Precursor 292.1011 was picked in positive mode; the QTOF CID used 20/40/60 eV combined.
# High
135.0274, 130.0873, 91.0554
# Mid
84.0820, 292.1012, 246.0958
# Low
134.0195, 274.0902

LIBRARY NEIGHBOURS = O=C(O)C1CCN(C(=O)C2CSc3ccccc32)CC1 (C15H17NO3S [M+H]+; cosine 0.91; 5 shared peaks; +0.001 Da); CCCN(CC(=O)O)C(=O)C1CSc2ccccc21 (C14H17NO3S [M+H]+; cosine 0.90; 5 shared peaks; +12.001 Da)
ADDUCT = [M+H]+
NEUTRAL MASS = 291.0929
FORMULA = C15H17NO3S
FRAGMENTS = 135.0274 C8H7S+; 130.0873 C6H12NO2+; 91.0554 C7H7+
SMILES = O=C(O)C1CCCCN1C(=O)C1CSc2ccccc21
NAME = 1-(2,3-dihydro-1-benzothiophene-3-carbonyl)piperidine-2-carboxylic acid
